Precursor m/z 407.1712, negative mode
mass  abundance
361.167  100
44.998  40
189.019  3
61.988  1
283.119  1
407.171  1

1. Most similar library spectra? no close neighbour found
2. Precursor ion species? [M+HCOO]-
3. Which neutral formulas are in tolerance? C16H23ClN8 (-1.2 ppm), C21H22N4O2 (-3.5 ppm), C17H18N10 (+3.9 ppm); 35 CHNOPSFCl formulas within 5 ppm
4. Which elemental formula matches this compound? C21H22N4O2
5. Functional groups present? amide, alcohol, benzene ring, pyridine, pyrazole
6. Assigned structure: Cn1cc(C(=O)NCC2(C(O)c3ccccc3)CC2)c(-c2cccnc2)n1
7. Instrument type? Orbitrap ID-X
8. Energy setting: NCE 15%
